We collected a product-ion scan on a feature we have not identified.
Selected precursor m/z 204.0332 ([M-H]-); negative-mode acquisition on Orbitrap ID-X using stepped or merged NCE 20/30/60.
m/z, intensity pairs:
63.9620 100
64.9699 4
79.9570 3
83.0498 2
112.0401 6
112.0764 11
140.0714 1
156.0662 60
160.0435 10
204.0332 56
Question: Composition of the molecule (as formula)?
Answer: C7H11NO4S
Question: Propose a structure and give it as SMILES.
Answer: O=C(O)C12CCCN1S(=O)(=O)CC2
